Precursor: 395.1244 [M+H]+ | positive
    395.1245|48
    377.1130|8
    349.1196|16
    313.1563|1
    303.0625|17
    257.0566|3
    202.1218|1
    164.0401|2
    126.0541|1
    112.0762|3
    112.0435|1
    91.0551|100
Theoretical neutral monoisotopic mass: 394.1174. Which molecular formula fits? C16H21F3N2O4S. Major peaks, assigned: 377.1130 C16H20F3N2O3S+; 349.1196 C15H20F3N2O2S+; 303.0625 C9H14F3N2O4S+. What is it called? 1-[benzyl(3,3,3-trifluoropropyl)sulfamoyl]piperidine-4-carboxylic acid. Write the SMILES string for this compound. FC(F)(F)CCN(Cc1ccccc1)S(=O)(=O)N1CCC(C(=O)O)CC1. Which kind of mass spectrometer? Bruker timsTOF Pro 2. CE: 20 eV. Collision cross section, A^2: 177.6.
